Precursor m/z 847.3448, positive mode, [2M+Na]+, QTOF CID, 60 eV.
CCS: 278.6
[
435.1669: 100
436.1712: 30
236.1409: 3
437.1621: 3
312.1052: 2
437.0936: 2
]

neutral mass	412.1780
formula	C18H28N4O5S
smiles	CCN(CC)C(=O)CN(C)C(=O)CN(C)S(=O)(=O)c1ccc(NC(C)=O)cc1
